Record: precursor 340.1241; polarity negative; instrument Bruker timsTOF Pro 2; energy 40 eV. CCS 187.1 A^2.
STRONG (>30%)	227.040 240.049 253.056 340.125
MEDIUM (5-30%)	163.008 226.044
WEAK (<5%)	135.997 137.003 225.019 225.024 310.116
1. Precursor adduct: [M-H]-
2. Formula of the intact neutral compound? C17H19N5OS
3. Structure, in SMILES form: c1(NCCN2CCOCC2)ncnc2c(-c3ccccc3)nsc12
